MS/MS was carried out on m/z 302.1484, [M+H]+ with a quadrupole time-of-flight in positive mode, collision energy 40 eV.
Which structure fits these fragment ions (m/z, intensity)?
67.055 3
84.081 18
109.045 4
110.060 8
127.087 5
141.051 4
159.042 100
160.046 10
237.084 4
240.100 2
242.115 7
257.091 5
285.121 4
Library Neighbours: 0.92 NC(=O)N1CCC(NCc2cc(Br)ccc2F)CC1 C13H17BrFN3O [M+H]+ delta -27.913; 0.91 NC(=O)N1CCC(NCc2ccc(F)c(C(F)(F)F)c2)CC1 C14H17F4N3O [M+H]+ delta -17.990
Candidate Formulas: C9H16FN9O2 (+0.1 ppm), C8H23N5O5S (-2.9 ppm), C14H18F3N3O (+3.1 ppm), C9H19N9OS (-7.3 ppm); 29 CHNOPSFCl formulas within 10 ppm
Formula: C14H18F3N3O
Smiles: NC(=O)N1CCC(NCc2ccccc2C(F)(F)F)CC1
